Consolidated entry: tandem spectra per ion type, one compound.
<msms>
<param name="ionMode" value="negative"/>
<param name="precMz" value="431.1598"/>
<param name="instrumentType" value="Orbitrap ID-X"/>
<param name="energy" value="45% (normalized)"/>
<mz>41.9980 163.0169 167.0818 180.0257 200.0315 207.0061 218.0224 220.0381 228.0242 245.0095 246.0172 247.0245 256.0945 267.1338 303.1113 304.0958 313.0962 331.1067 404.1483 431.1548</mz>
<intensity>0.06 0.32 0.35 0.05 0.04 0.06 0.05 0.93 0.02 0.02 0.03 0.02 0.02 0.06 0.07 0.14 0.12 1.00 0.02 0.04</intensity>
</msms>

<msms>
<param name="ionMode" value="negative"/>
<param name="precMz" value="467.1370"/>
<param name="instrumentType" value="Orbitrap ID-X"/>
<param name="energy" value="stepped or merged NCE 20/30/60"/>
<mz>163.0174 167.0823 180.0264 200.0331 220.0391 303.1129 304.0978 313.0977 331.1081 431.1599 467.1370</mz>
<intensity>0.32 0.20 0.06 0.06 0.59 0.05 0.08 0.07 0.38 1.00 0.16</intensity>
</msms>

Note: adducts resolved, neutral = 432.1671 from 431.1598 as [M-H]-, 432.1676 from 467.1370 as [M+Cl]-.
1. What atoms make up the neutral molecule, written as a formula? C20H24F4N2O4
2. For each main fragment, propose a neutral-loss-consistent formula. from the [M-H]- precursor, 267.1338 C13H19N2O4-; 167.0818 C8H11N2O2-; 163.0169 C7H3F4-; 41.9980 CNO-
3. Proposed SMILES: CC(C)(C)OC(=O)N1CCC(C(=O)NCC(=O)c2ccc(F)c(C(F)(F)F)c2)CC1
